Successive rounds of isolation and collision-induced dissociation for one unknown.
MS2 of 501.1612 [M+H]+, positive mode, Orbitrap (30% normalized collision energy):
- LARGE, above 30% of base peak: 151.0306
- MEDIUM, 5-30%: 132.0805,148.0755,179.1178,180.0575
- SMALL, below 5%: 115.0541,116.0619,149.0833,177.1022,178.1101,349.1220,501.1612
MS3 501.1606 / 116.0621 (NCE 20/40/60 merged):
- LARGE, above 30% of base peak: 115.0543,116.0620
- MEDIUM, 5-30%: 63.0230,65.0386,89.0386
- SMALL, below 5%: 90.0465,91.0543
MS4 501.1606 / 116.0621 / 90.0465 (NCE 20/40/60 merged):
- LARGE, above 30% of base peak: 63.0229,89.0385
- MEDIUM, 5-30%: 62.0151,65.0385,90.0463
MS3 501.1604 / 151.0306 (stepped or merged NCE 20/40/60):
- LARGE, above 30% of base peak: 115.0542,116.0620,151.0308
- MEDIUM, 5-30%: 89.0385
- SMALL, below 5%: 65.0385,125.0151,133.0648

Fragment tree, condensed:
C26H30ClN2O4S+, minus C17H22ClN2O4S gives C9H8+, minus C2H2 gives C7H6+
C26H30ClN2O4S+, minus C17H22N2O4S gives C9H8Cl+
- Write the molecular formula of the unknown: C26H29ClN2O4S
- Please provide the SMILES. COc1ccc(S(=O)(=O)N(CCO)c2ccccc2CN(C)CC=Cc2ccc(Cl)cc2)cc1
- Which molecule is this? kn-93
